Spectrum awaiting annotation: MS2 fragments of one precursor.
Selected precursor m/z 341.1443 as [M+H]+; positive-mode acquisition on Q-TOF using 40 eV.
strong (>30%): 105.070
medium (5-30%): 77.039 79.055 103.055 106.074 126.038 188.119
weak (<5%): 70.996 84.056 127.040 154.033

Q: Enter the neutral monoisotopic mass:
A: 340.1358
Q: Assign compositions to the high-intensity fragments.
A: 188.119 C11H14N3+, 154.033 C7H8NOS+, 126.038 C6H8NS+, 105.070 C8H9+, 103.055 C8H7+, 79.055 C6H7+, 77.039 C6H5+
Q: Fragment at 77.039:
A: C6H5+
Q: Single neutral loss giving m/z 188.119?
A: C7H7NOS
Q: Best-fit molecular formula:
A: C18H20N4OS
Q: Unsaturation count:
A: 11
Q: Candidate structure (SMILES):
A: CCc1nc(CC(=O)Nc2ccnn2CCc2ccccc2)cs1
